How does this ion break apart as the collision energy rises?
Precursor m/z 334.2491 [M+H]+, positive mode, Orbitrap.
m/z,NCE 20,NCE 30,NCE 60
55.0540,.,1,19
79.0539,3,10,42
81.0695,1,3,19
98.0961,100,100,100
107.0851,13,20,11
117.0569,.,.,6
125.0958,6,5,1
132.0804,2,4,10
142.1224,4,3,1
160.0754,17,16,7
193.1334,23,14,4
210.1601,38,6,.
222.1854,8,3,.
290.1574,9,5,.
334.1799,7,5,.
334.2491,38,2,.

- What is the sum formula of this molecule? C19H31N3O2
- Output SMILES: C(=O)(CCC1CCCC1)NC1(c2nc(C(C)C)no2)CCCCC1
